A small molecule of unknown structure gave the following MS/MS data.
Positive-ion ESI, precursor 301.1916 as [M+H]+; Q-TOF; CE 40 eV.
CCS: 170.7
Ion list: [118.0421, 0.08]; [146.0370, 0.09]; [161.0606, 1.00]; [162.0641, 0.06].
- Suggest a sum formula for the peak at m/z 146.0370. C9H6O2+
- Which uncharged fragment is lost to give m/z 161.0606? C8H16N2
- Predicted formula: C18H24N2O2
- What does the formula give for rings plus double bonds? 8
- Which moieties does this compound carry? methoxy, secondary amine, tertiary amine, benzene ring, pyrrolidine, furan
- What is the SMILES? COc1ccc2oc(CNCC3CCN(C4CC4)C3)cc2c1
- Common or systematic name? [(1-cyclopropylpyrrolidin-3-yl)methyl][(5-methoxy-1-benzofuran-2-yl)methyl]amine
